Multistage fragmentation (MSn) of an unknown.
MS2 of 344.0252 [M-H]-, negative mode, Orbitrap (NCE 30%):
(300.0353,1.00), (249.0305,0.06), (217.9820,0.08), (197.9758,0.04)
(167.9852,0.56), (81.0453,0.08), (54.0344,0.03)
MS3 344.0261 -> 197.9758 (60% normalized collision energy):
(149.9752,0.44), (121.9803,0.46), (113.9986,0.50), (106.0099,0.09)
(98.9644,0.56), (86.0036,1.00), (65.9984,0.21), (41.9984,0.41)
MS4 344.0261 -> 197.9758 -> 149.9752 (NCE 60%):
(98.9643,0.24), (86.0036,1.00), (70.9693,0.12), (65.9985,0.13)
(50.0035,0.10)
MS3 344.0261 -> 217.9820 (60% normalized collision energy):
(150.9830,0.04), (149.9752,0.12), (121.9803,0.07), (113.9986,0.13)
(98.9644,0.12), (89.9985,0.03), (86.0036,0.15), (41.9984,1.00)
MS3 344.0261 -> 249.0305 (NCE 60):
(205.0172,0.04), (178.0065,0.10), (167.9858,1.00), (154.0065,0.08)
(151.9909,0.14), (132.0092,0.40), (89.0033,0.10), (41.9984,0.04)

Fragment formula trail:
C13H9ClF2N3O4- -(C5H7FN2O2)-> C8H2ClFNO2- -(CHFO)-> C7HClNO-
Q: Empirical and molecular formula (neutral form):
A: C13H10ClF2N3O4
Q: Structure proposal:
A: Cn1ncc(C(=O)O)c1C(=O)Nc1ccc(OC(F)F)c(Cl)c1
